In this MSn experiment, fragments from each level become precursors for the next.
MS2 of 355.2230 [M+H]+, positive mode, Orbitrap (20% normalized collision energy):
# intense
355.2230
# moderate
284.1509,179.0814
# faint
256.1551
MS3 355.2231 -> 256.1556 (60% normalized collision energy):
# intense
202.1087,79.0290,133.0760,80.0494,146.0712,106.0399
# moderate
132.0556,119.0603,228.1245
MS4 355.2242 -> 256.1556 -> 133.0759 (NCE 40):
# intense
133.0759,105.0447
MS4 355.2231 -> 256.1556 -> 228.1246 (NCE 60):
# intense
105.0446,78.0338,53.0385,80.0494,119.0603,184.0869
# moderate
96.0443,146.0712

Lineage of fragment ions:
C19H27N6O+ -(C5H9NO)-> C14H18N5+ -(C6H9N3)-> C8H9N2+
C19H27N6O+ -(C5H9NO)-> C14H18N5+ -(C2H4)-> C12H14N5+
formula: C19H26N6O
smiles: Cc1cc(C)n(-c2cncc(N3CCC(C(=O)N4CCCC4)CC3)n2)n1
